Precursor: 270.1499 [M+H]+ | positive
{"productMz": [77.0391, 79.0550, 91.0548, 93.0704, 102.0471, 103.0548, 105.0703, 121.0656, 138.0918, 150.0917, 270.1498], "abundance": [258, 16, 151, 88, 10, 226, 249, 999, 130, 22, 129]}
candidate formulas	C14H20FNO3 (-0.4 ppm), C12H22F3NS (+0.4 ppm), C7H20FN7OS (-2.9 ppm), C17H19NO2 (+3.9 ppm), C10H16FN7O (+9.6 ppm); 17 CHNOPSFCl formulas within 10 ppm
formula	C17H19NO2
fragments	121.0656 C8H9O+, 105.0703 C8H9+, 103.0548 C8H7+, 91.0548 C7H7+, 77.0391 C6H5+
smiles	Cc1ccc(CC(=O)NCCc2ccc(O)cc2)cc1
instrument	Bruker timsTOF Pro 2
collision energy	stepped 20/40/60 eV
